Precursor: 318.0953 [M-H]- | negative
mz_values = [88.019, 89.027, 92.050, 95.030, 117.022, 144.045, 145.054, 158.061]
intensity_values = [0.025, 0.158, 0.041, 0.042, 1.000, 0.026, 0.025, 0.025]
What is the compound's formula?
C17H15F2NO3
What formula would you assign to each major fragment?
117.022 C7H3NO-; 95.030 C6H4F-
Suggested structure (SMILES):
O=C(O)c1ccc(C(=O)NCCCc2cccc(F)c2)c(F)c1
Which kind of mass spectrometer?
Bruker timsTOF Pro 2
Which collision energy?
40 eV
Collision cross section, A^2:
185.4
